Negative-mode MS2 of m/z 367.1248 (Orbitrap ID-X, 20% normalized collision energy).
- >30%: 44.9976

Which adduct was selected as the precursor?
[M+Cl]-
Monoisotopic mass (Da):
332.1558
Which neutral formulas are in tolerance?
C8H22F2N8O2S (-0.2 ppm), C13H25ClN6S (+1.2 ppm), C18H24N2O2S (-1.4 ppm), C11H27ClFN4O2P (+3.0 ppm), C13H27F2O5P (-3.1 ppm); 26 CHNOPSFCl formulas within 5 ppm
What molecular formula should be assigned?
C18H24N2O2S
